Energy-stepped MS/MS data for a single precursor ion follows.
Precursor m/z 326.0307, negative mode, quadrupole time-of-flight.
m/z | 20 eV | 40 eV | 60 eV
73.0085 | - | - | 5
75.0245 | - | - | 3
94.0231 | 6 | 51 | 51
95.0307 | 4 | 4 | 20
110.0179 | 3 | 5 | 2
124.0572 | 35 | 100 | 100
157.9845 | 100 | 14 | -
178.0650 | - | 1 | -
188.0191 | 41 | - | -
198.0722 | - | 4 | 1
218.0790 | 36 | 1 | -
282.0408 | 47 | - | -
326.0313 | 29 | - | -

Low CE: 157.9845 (C6H3FO2S-) most intense. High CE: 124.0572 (C7H7FN-) most intense.
Question: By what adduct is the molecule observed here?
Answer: [M-H]-
Question: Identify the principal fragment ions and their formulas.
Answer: 282.0408 C13H10F2NO2S-; 188.0191 C7H7FNO2S-; 157.9845 C6H3FO2S-; 124.0572 C7H7FN-; 95.0307 C6H4F-
Question: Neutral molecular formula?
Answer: C14H11F2NO4S
Question: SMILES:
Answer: CN(c1ccccc1F)S(=O)(=O)c1cc(C(=O)O)ccc1F
